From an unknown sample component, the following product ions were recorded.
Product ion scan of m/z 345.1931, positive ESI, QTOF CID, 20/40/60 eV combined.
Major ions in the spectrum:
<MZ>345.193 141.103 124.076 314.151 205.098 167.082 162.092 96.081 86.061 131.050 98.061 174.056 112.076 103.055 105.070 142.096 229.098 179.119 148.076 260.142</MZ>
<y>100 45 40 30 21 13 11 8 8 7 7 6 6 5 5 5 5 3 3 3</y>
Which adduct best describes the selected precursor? [M+H]+. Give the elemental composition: C18H24N4O3. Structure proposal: CNC(=O)c1cccc(CCNC(=O)N2CC(N3CCCC3=O)C2)c1. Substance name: N-{2-[3-(methylcarbamoyl)phenyl]ethyl}-3-(2-oxopyrrolidin-1-yl)azetidine-1-carboxamide.
